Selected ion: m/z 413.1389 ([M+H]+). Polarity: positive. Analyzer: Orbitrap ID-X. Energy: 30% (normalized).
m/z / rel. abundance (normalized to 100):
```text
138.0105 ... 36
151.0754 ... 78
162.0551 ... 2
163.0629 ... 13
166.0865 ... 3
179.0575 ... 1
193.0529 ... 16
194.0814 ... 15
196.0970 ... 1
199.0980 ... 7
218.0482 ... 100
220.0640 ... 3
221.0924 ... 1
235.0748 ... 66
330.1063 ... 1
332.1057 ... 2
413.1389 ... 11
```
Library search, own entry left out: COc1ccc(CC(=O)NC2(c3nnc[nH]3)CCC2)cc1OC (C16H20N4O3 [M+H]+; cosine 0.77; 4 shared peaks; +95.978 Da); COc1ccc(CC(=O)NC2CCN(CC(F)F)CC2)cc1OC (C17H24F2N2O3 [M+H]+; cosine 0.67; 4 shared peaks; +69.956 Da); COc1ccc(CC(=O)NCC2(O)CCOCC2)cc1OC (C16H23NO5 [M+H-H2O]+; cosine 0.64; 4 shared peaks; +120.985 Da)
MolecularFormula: C21H21ClN4O3
Tentative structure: COc1ccc(CC(=O)NN=Cc2c(C)nn(-c3ccccc3)c2Cl)cc1OC
